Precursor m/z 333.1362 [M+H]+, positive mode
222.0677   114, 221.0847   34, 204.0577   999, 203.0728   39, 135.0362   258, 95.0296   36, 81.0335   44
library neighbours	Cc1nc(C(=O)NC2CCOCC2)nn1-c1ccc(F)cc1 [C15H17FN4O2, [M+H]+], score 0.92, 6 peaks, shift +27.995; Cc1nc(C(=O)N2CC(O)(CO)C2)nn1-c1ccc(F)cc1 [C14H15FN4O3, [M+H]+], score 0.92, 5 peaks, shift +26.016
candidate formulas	C16H17FN4O3 (+1.4 ppm), C11H26ClN2O5P (+6.4 ppm), C14H27Cl2FO3 (-9.6 ppm); 66 CHNOPSFCl formulas within 10 ppm
formula	C16H17FN4O3
smiles	COC(=O)C1CC(NC(=O)c2nc(C)n(-c3ccc(F)cc3)n2)C1
instrument	Bruker timsTOF Pro 2
collision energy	40 eV
ccs	187.5
